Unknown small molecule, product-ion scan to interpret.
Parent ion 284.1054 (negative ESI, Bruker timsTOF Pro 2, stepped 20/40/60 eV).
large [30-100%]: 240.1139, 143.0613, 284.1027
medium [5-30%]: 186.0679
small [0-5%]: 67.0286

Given [M-H]-, one obtains M = 284.1054 + 1.0073 = 285.1127 Da.
Candidates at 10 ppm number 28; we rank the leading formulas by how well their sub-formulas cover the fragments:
C12H16FN3O4 +0.7 ppm, 100%
C8H21ClN5O2P +1.9 ppm, 100%
C15H15N3O3 +4.7 ppm, 100%
C9H16N7O2P +8.3 ppm, 100%
Result: C15H15N3O3 (+4.7 ppm, RDBE 10). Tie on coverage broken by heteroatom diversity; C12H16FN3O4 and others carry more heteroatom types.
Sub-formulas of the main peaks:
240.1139 C14H14N3O-, loss of carbon dioxide (CO2)
186.0679 C10H8N3O-, loss of C5H6O2
143.0613 C9H7N2-, loss of C6H7NO3
Substructure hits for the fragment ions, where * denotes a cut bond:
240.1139 *C1CCN(C(=O)c2ccc(-n3ccnc3)cc2)C1
186.0679 *N(*)C(=O)c1ccc(-n2ccnc2)cc1
143.0613 *c1ccc(-n2ccnc2)cc1
Here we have 1-[4-(1H-imidazol-1-yl)benzoyl]pyrrolidine-3-carboxylic acid, C15H15N3O3, whose SMILES is O=C(c1ccc(-n2ccnc2)cc1)N1CCC(C(=O)O)C1.
